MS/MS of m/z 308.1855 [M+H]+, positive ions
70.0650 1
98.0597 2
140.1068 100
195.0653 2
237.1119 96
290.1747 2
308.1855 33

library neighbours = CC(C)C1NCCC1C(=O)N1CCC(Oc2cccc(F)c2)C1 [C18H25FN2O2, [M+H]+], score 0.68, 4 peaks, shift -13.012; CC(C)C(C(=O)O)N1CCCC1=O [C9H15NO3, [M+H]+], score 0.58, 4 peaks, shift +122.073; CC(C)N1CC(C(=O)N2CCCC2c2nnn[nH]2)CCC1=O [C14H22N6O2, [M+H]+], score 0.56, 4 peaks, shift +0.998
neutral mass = 307.1784
formula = C17H25NO4
class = Carbonyl compounds
smiles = COc1cc(OC)c(C(=O)CCCN2CCCC2)c(OC)c1
name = Buflomedil
instrument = Orbitrap ID-X
collision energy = NCE 20
